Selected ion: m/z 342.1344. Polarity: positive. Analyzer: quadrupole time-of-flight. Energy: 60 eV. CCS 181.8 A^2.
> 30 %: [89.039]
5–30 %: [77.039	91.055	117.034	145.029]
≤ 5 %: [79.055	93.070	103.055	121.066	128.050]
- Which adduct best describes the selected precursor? [M+H]+
- Parent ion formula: C19H20NO5+
- Annotate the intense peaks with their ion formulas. 145.029 C9H5O2+; 117.034 C8H5O+; 91.055 C7H7+; 89.039 C7H5+; 77.039 C6H5+
- m/z 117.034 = C8H5O+
- Which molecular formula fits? C19H19NO5
- Anyone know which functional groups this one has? ester, amide, methoxy, benzene ring, piperidine
- SMILES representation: c1(C(=O)N2CCC3(CC2)CC3C(=O)OC)cc2ccccc2c(=O)o1
